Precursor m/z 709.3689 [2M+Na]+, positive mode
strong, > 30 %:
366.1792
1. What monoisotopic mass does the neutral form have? 343.1896
2. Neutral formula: C19H25N3O3
3. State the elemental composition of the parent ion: C38H50N6NaO6+
4. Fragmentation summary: 366.1792 C19H25N3NaO3+
5. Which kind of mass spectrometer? Bruker timsTOF Pro 2
6. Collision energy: 20/40/60 eV combined
7. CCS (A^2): 262.4
